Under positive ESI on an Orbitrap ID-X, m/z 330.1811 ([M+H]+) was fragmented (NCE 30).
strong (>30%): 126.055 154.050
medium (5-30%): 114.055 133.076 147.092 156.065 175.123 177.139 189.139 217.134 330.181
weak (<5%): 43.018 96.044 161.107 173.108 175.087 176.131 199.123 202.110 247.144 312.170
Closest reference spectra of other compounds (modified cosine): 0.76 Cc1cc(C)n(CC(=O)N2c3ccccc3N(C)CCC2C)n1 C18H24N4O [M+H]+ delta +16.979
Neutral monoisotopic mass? 329.1739
Proposed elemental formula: C18H23N3O3
Assigned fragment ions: 175.123 C11H15N2+; 154.050 C7H8NO3+; 126.055 C6H8NO2+
Connectivity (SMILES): Cc1cc(COCC(=O)N2c3ccccc3N(C)CCC2C)no1
